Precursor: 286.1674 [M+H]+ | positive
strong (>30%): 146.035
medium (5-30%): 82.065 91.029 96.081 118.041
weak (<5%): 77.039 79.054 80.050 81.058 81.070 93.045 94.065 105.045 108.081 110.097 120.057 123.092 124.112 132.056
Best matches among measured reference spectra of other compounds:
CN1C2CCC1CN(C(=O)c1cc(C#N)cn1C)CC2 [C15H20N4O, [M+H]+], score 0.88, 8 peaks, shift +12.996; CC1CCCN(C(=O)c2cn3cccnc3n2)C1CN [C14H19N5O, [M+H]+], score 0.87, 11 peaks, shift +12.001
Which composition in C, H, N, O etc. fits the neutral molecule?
C15H19N5O
Formula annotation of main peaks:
146.035 C7H4N3O+; 118.041 C6H4N3+; 96.081 C6H10N+; 94.065 C6H8N+; 82.065 C5H8N+
Q: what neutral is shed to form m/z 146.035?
C8H16N2
Annotated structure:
C1C2CCCN(C(=O)c3cc4ncccn4n3)C2CN1C
Name:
(4aS,7aS)-6-methyl-1-{pyrazolo[1,5-a]pyrimidine-2-carbonyl}-octahydro-1H-pyrrolo[3,4-b]pyridine
MS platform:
Bruker timsTOF Pro 2
CE:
60 eV
